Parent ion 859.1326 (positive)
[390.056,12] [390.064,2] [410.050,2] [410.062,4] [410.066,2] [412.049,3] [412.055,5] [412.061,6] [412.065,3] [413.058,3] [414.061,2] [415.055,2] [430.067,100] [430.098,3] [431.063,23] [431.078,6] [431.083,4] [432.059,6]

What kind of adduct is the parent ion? [2M+H]+
Molecule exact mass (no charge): 429.0606
Neutral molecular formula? C17H14F3N3O5S
Instrument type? Bruker timsTOF Pro 2
Collision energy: 40 eV
Collision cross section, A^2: 260.2
